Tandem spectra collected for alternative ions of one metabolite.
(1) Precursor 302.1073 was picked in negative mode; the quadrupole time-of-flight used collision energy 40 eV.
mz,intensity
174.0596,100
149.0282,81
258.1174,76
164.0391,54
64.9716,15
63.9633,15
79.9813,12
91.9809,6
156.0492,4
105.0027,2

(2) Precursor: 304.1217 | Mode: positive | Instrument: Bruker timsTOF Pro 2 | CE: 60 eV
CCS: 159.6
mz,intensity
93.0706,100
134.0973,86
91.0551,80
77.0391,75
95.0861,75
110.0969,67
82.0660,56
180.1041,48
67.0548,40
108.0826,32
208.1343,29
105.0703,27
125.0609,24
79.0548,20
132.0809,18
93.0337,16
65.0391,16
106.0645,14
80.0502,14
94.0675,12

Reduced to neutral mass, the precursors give 303.1146 from 302.1073 as [M-H]-, 303.1144 from 304.1217 as [M+H]+.
FORMULA	C13H21NO5S
FRAGMENTS	from the [M-H]- precursor, 258.1174 C12H20NO3S-, 174.0596 C7H12NO2S-, 164.0391 C5H10NO3S-, 149.0282 C5H9O3S-, 64.9716 HO2S-
SMILES	COCC1(S(=O)(=O)N2CCC3(C(=O)O)CCCC23)CC1
